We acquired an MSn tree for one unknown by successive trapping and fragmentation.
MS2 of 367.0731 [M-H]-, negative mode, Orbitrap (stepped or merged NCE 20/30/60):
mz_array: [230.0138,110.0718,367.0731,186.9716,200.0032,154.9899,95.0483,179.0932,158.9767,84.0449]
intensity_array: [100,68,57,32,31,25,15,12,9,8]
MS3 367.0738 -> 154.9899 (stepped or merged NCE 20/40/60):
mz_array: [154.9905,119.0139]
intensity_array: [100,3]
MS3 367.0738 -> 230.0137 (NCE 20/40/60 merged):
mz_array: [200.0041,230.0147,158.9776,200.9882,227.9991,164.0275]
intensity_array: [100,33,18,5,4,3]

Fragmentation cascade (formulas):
C16H17Cl2N4O2- -(C6H7N3O)-> C10H10Cl2NO-
1. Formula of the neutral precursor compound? C16H18Cl2N4O2
2. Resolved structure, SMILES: c1cc(Cl)c(Cl)cc1C1CN(C(=O)Nc2cc(C)nn2C)CCO1
3. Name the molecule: 2-(3,4-dichlorophenyl)-N-(1,3-dimethyl-1H-pyrazol-5-yl)morpholine-4-carboxamide
